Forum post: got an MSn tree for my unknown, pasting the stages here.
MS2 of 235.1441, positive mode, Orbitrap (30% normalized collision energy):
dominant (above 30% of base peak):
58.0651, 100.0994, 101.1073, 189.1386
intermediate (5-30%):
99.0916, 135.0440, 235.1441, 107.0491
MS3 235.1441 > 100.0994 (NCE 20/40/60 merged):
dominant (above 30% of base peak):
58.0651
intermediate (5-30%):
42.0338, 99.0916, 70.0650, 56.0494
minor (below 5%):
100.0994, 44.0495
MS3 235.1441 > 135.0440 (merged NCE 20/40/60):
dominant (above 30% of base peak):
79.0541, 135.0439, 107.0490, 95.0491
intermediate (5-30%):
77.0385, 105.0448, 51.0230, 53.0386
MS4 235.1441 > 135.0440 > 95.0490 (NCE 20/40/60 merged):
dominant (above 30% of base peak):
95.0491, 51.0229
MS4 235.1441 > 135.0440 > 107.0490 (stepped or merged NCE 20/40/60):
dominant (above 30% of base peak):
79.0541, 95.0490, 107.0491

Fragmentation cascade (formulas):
C13H19N2O2+ -(C8H7O2)-> C5H12N2+
C13H19N2O2+ -(C5H12N2)-> C8H7O2+ -(C2O)-> C6H7O+
C13H19N2O2+ -(C5H12N2)-> C8H7O2+ -(CO)-> C7H7O+
Adduct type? [M+H]+
Which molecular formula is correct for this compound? C13H18N2O2
2D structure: CN1CCN(C(C(=O)O)c2ccccc2)CC1
